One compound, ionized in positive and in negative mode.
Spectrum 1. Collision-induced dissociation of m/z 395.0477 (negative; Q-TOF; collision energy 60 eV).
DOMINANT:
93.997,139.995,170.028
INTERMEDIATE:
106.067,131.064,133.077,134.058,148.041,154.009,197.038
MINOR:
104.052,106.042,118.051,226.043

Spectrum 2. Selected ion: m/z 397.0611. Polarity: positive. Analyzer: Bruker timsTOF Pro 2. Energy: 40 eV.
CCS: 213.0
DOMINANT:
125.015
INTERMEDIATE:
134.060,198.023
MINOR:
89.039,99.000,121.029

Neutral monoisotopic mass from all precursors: 396.0550 from 395.0477 as [M-H]-; 396.0538 from 397.0611 as [M+H]+.
Question: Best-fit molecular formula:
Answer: C17H17ClN2O5S
Question: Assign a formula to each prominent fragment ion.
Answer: from the [M-H]- precursor, 197.038 C8H9N2O2S-, 170.028 C7H8NO2S-, 148.041 C8H6NO2-, 106.067 C7H8N-, 93.997 CH4NO2S-
Question: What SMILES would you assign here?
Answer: CNS(=O)(=O)c1ccc(C(=O)N(CC(=O)O)Cc2ccc(Cl)cc2)cc1
